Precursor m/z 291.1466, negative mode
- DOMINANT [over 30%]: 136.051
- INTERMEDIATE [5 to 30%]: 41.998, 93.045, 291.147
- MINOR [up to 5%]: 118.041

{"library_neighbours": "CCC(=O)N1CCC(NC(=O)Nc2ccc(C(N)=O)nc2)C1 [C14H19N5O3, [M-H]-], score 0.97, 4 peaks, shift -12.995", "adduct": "[M-H]-", "candidate_formulas": "C14H20N4O3 (+1.1 ppm), C11H21FN4O4 (-2.8 ppm), C12H25N2O4P (-4.5 ppm); 7 CHNOPSFCl formulas within 5 ppm", "formula": "C14H20N4O3", "precursor_ion": "C14H19N4O3-", "diagnostic_ions": "41.998 = cyanate", "smiles": "CC1(C)CC(NC(=O)Nc2ccc(C(N)=O)nc2)CCO1", "name": "5-{[(2,2-dimethyloxan-4-yl)carbamoyl]amino}pyridine-2-carboxamide", "instrument": "Orbitrap ID-X", "collision_energy": "stepped or merged NCE 20/30/60"}
